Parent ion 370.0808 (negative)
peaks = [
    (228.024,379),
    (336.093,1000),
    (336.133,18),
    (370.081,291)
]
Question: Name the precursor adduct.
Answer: [M-H]-
Question: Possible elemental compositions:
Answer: C12H20F2N3O4PS (+0.2 ppm), C11H22ClF4N3S2 (+0.3 ppm), C14H15F6N3S (-2.7 ppm), C22H11F2N3O (+2.9 ppm), C12H18FNO11 (+4.5 ppm); 62 CHNOPSFCl formulas within 5 ppm
Question: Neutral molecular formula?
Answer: C14H15F6N3S
Question: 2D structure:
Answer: FC(F)(F)c1cc(NC(=S)NCC2CCCN2)cc(C(F)(F)F)c1
Question: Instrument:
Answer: Orbitrap ID-X
Question: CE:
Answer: NCE 20
